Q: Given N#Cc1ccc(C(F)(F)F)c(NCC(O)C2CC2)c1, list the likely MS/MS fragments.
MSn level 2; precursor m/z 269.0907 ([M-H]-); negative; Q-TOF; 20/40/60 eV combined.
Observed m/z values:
112.0188 2
130.0100 10
139.0304 20
150.0160 24
159.0368 84
170.0221 100
185.0332 16
199.0490 33
209.0722 4
269.0907 39
Ion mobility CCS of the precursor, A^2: 154.7
